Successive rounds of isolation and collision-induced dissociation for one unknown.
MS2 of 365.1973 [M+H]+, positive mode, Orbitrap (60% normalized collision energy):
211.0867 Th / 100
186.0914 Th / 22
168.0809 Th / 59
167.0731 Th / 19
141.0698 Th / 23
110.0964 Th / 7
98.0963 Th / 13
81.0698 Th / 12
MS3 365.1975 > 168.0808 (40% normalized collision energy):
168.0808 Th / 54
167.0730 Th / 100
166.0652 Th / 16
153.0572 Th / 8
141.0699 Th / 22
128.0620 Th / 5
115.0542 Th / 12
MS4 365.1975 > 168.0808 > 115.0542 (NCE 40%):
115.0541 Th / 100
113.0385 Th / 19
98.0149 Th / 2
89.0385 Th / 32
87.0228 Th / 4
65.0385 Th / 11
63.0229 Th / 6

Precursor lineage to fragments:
C21H25N4O2+ -(C9H15N3O2)-> C12H10N+ -(C3H3N)-> C9H7+
1. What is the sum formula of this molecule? C21H24N4O2
2. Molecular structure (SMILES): Cc1nc(NC(=O)N2CC(=O)NC3CCCCC32)ccc1-c1ccccc1
